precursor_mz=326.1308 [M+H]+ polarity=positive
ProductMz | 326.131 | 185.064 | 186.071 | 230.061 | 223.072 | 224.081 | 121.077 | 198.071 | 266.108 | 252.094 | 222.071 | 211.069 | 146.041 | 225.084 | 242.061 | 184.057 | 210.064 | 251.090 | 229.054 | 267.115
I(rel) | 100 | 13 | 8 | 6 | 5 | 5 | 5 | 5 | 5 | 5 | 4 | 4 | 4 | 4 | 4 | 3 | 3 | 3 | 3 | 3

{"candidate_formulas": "C12H24ClN3O3S (+2.6 ppm), C18H16FN3O2 (+2.7 ppm), C15H20ClF4N (+4.6 ppm), C23H16FN (-9.7 ppm); 48 CHNOPSFCl formulas within 10 ppm", "formula": "C18H16FN3O2", "fragments": "266.108 C16H13FN3+, 252.094 C15H11FN3+, 121.077 C7H9N2+", "groups": "carboxylic acid, benzene ring, pyridine, pyrazole, aryl fluoride", "smiles": "CCc1nn(C)cc1C=Cc1cc(C(=O)O)c2ccc(F)cc2n1", "instrument": "Bruker timsTOF Pro 2", "collision_energy": "stepped 20/40/60 eV", "ccs": "182.3"}
